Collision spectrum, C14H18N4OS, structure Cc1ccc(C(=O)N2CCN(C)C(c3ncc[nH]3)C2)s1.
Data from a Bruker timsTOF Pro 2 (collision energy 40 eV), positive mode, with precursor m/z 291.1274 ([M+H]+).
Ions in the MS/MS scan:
abundant (above 30% of base peak): 125.006 [C6H5OS+] | less abundant (5-30%): 97.077 [C5H9N2+], 98.084 [C5H10N2+], 223.091 [C11H15N2OS+] | low abundance (below 5%): 193.080 [C10H13N2S+]
